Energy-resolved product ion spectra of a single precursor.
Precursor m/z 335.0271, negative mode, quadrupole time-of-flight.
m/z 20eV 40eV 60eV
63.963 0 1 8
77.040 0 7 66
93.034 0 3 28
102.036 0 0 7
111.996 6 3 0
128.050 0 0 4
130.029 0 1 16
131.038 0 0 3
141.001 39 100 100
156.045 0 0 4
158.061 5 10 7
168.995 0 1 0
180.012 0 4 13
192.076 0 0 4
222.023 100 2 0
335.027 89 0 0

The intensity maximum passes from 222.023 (C10H8NO3S-) at low energy to 141.001 (C6H5O2S-) at high energy.
adduct: [M-H]-
fragments: 222.023 C10H8NO3S-; 180.012 C8H6NO2S-; 158.061 C10H8NO-; 141.001 C6H5O2S-; 130.029 C8H4NO-; 77.040 C6H5-
formula: C15H13ClN2O3S
smiles: O=C(NC1CCS(=O)(=O)c2ccccc21)c1ccncc1Cl
